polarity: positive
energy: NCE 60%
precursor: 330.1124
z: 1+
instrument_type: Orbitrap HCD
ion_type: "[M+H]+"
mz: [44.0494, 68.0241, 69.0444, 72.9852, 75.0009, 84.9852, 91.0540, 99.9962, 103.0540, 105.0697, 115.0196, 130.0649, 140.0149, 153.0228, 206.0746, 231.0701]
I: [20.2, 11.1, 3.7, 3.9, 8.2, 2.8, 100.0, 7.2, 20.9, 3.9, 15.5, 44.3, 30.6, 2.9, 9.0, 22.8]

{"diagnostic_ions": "91.0540 = benzyl/tropylium", "formula": "C14H15N7OS", "rdbe": "11", "groups": "amide; benzene ring", "smiles": "CC(C(=O)Nc1nnc(CCc2ccccc2)s1)n1cnnn1"}
